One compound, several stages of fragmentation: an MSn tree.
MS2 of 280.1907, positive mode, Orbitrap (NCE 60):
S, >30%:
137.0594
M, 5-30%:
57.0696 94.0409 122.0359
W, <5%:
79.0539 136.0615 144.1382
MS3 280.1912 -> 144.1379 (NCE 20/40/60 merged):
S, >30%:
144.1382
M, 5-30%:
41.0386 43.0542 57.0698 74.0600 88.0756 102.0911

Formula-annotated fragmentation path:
C16H26NO3+ -(C8H8O2)-> C8H18NO+
1. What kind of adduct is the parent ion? [M+H]+
2. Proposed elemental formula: C16H25NO3
3. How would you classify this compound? Phenols
4. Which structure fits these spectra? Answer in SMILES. CCCCCCCC(=O)NCc1ccc(O)c(OC)c1
5. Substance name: N-vanillyloctanamide
6. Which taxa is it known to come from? Capsicum annuum
